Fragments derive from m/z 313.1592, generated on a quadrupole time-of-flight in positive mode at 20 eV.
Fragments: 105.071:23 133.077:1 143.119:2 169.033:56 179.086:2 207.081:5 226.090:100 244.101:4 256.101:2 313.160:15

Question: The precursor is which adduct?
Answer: [M+H]+
Question: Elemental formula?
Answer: C15H24N2O3S
Question: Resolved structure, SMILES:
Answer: CCN(CC(=O)NC(C)C)S(=O)(=O)c1ccc(C)cc1C
